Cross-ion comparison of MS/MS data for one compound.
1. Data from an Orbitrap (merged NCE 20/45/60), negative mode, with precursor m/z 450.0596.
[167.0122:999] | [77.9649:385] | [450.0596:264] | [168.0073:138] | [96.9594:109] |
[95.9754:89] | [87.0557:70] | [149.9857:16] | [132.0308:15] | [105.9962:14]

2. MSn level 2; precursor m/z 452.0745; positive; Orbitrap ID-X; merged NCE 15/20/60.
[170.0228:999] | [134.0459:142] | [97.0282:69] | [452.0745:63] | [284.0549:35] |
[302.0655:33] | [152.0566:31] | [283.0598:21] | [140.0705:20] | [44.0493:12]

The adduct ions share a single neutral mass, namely 451.0669 from 450.0596 as [M-H]-; 451.0672 from 452.0745 as [M+H]+.
FORMULA: C13H18ClN7O7S
FRAGMENTS: from the [M-H]- precursor, 96.9594 HO4S-, 95.9754 H2NO3S-, 87.0557 C3H7N2O-, 77.9649 NO2S-
CLASS: Purine nucleosides
NAME: Ascamycin
SMILES: CC(N)C(=O)NS(=O)(=O)OCC1OC(n2cnc3c(N)nc(Cl)nc32)C(O)C1O
